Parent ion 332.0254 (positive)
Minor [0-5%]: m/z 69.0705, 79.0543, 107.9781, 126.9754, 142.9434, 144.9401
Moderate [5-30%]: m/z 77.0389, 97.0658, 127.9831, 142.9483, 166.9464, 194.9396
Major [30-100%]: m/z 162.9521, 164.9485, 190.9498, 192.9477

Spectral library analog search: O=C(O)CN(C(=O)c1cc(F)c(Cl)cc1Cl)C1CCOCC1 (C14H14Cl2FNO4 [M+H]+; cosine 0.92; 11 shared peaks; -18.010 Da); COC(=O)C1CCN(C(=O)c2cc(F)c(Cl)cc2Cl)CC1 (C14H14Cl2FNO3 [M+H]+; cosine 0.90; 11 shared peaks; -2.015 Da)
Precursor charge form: [M+H-NH3]+
Top-ranked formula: C14H15Cl2FN2O3
Fragment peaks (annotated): 162.9521 C6H2Cl2F+, 127.9831 C6H2ClF+, 126.9754 C6HClF+, 97.0658 C6H9O+, 79.0543 C6H7+, 77.0389 C6H5+
Can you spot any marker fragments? 77.0389 = phenyl
Q: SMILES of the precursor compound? NC(=O)C1(CNC(=O)c2cc(F)c(Cl)cc2Cl)CCOCC1
Instrument: Bruker timsTOF Pro 2
Collision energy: 60 eV
CCS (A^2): 168.8
